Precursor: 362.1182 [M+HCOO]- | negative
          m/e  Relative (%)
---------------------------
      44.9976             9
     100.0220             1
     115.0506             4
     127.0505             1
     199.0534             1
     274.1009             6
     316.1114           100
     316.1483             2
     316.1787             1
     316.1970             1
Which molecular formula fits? C16H19N3O2S
Composition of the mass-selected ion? C17H20N3O4S-
Proposed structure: CC(=O)NCC(=O)NCc1sc(-c2ccccc2C)nc1C
Instrument: Orbitrap ID-X
CE: 20% (normalized)
